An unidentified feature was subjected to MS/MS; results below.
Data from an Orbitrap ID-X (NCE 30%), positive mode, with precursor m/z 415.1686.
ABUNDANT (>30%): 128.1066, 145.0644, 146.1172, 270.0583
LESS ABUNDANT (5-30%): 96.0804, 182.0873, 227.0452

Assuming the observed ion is [M+H]+, M is 415.1686 - 1.0073 = 414.1613 Da.
Formula: C22H26N2O4S, 0.0 ppm, RDBE 11 (one of 80 candidates at 5 ppm).
What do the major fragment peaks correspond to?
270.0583 C15H12NO2S+, loss of C7H15NO2
146.1172 C7H16NO2+, loss of C15H11NO2S
145.0644 C10H9O+, loss of C12H18N2O3S
128.1066 C7H14NO+, loss of C15H13NO3S
96.0804 C6H10N+, loss of C16H17NO4S
Rough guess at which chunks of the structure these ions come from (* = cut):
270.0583 *C(=O)c1ccsc1NC(=O)c1ccc2c(c1)CCC2
146.1172 *N1CCC(O)(COC)CC1
145.0644 *C(=O)c1ccc2c(c1)CCC2
128.1066 *N1CCC(*)(COC)CC1
The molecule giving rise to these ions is COCC1(O)CCN(C(=O)c2ccsc2NC(=O)c2ccc3c(c2)CCC3)CC1 (C22H26N2O4S).
